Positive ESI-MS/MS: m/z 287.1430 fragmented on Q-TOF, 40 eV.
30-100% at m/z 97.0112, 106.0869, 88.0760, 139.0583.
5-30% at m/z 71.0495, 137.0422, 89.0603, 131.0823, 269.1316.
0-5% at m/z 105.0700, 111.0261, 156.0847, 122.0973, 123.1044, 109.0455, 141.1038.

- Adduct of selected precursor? [M+H]+
- Candidate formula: C13H22N2O3S
- Which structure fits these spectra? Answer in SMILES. CC(CNC(=O)NC(C)(CO)CO)Cc1cccs1
